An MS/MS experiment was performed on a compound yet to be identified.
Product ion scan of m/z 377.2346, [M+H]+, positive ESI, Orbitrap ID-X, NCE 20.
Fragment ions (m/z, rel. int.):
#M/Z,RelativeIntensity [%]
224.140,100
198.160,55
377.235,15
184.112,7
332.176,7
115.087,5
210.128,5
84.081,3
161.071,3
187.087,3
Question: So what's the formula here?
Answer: C20H29FN4O2
Question: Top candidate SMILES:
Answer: CCN1CCN(C2CCN(C(=O)NC(C)Cc3ccccc3F)CC2)C1=O
